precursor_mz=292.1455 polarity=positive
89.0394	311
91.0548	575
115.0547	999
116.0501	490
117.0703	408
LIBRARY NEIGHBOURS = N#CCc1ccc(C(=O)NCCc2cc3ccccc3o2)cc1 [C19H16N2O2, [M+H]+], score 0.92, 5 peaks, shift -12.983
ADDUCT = [M+H]+
CANDIDATE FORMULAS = C10H19ClFN7 (+2.7 ppm), C18H17N3O (+3.6 ppm), C12H19F2N3O3 (-4.2 ppm); 20 CHNOPSFCl formulas within 10 ppm
FORMULA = C18H17N3O
PRECURSOR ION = C18H18N3O+
GROUPS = nitrile, urea, benzene ring
SMILES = N#Cc1ccc(CNC(=O)NC2Cc3ccccc3C2)cc1
INSTRUMENT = Bruker timsTOF Pro 2
COLLISION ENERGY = 60 eV
